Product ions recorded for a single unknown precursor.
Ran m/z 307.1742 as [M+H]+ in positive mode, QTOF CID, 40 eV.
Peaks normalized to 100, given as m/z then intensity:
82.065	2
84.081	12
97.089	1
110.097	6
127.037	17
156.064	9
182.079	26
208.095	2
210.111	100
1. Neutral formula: C13H21F3N4O
2. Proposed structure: Cc1nc(C)n(C2CCCN(CCOCC(F)(F)F)C2)n1
